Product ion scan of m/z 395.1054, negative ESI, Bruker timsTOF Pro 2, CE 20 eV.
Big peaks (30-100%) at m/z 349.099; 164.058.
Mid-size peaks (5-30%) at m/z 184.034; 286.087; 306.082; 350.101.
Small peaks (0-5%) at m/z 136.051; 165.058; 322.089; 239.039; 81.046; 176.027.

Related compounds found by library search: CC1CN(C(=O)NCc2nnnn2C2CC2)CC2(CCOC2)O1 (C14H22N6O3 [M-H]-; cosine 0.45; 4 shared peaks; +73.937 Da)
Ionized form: [M+HCOO]-
Chemical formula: C15H16ClFN6O
Compound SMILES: O=C(NCc1nnnn1C1CC1)NC1CC1c1ccc(Cl)c(F)c1
